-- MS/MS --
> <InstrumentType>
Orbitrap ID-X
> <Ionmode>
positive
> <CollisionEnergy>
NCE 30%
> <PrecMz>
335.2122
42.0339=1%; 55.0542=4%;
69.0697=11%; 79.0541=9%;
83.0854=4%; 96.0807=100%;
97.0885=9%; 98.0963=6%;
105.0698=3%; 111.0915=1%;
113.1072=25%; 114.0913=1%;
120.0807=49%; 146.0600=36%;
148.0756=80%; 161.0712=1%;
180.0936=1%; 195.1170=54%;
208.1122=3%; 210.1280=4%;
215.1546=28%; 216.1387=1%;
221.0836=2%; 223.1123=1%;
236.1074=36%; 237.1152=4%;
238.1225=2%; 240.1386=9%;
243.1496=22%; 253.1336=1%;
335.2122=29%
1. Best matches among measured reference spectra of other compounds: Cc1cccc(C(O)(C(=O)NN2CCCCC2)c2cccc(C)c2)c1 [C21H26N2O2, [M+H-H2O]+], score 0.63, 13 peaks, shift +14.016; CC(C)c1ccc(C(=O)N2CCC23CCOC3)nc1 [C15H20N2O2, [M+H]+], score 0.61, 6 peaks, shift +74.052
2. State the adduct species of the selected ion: [M+H-H2O]+
3. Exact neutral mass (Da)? 352.2151
4. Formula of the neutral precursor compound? C22H28N2O2
5. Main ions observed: 195.1170 C15H15+; 148.0756 C9H10NO+; 96.0807 C6H10N+
6. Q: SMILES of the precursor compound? Cc1ccc(C(O)(C(=O)NNC2CCCCC2)c2ccc(C)cc2)cc1
